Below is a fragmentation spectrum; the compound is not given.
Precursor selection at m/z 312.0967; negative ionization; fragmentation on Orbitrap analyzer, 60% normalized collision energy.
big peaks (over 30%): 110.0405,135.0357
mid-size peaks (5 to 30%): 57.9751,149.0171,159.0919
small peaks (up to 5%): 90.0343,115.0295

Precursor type [M-H]-; M(neutral) = 312.0967 + 1.0073 = 313.1040 Da.
Mass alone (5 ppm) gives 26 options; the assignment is C17H16FN3S, error -2.9 ppm, RDBE 11.
Product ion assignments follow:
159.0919 C10H11N2-, loss of C7H4FNS
149.0171 C7H5N2S-, loss of C10H10FN
110.0405 C6H5FN-, loss of C11H10N2S
57.9751 CNS-, loss of C16H15FN2
For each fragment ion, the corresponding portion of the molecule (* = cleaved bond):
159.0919 *NCCc1c[nH]c2ccccc12
149.0171 *NC(=S)Nc1ccccc1*
110.0405 *Nc1ccccc1F
Confirmed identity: 1-(2-fluorophenyl)-3-[2-(1H-indol-3-yl)ethyl]thiourea, C17H16FN3S, Fc1ccccc1NC(=S)NCCc1c[nH]c2ccccc12
